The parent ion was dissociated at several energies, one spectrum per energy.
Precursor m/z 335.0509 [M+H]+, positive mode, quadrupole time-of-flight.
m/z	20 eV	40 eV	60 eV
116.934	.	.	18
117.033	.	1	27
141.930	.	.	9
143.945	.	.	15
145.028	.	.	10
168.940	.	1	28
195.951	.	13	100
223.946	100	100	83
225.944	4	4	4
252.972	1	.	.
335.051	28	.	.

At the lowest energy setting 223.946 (C7H3BrN3O+) is the base peak; at the highest, 195.951 (C6H3BrN3+) is.
fragments: 223.946 C7H3BrN3O+, 195.951 C6H3BrN3+
formula: C14H15BrN4O
smiles: O=C(NCC1CC=CCC1)c1cnn2cc(Br)cnc12
